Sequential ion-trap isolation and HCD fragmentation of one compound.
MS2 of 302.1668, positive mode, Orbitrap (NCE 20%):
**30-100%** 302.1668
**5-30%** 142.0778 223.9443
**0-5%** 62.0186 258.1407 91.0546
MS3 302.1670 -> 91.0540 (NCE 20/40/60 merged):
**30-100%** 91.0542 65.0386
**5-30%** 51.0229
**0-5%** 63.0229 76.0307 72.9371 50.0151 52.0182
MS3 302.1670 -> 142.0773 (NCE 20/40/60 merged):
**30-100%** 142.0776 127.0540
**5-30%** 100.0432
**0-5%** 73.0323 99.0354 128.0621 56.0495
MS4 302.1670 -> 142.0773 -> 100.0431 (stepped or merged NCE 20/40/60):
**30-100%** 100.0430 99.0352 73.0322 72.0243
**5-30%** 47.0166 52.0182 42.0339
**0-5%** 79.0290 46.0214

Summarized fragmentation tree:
C17H21FN3O+ -(C10H14FN3O)-> C7H7+
C17H21FN3O+ -(C11H12O)-> C6H9FN3+ -(C2H4N)-> C4H5FN2+
How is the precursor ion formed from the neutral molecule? [M+H]+
What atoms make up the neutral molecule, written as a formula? C17H20FN3O
Report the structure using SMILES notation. CCc1ncnc(NCC2(c3ccccc3)CC(O)C2)c1F
